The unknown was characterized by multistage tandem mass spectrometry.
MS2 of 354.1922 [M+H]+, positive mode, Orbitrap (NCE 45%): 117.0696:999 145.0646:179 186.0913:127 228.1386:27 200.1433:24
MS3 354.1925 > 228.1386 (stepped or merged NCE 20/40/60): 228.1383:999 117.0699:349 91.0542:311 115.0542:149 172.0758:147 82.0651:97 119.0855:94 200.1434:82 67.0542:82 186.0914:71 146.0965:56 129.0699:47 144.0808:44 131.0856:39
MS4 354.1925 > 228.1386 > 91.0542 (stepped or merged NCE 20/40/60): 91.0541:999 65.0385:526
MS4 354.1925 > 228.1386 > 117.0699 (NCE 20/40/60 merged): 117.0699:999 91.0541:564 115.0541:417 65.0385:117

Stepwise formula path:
C19H24N5O2+ -(C4H6N4O)-> C15H18NO+ -(C8H11NO)-> C7H7+
C19H24N5O2+ -(C4H6N4O)-> C15H18NO+ -(C6H9NO)-> C9H9+
Formula: C19H23N5O2
Smiles: NC(=O)c1ncn(C2CCN(C(=O)C3(c4ccccc4)CC3)CC2)c1N
